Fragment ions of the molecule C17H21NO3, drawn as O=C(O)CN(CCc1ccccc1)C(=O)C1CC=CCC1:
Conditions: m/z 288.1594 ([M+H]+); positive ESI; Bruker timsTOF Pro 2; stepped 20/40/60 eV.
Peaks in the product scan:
strong (>30%): 81.071 [C6H9+] 105.070 [C8H9+] 180.103 [C10H14NO2+]
medium (5-30%): 77.040 [C6H5+] 79.055 [C6H7+] 103.055 [C8H7+] 134.097 [C9H12N+] 288.160 [C17H22NO3+]
CCS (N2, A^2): 163.0
